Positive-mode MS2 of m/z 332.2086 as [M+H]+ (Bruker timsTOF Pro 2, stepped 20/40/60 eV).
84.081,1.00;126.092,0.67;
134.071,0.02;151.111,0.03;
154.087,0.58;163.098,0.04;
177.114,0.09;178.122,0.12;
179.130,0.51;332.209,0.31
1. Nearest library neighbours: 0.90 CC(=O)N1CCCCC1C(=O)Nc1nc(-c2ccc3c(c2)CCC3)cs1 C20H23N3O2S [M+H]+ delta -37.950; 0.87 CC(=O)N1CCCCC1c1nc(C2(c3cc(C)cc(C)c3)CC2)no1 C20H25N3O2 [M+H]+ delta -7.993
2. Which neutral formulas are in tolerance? C17H25N5O2 (+1.5 ppm), C14H29ClF3N3 (+3.4 ppm), C15H30N3O3P (-3.5 ppm), C12H26ClN9 (+4.1 ppm); 16 CHNOPSFCl formulas within 10 ppm
3. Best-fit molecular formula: C17H25N5O2
4. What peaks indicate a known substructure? 84.081 = tetrahydropyridinium (piperidine type)
5. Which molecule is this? 1-{2-[3-(dimethylamino)-5H,6H,7H,8H-pyrido[4,3-c]pyridazine-6-carbonyl]piperidin-1-yl}ethan-1-one
6. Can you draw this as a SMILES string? CC(=O)N1CCCCC1C(=O)N1CCc2nnc(N(C)C)cc2C1
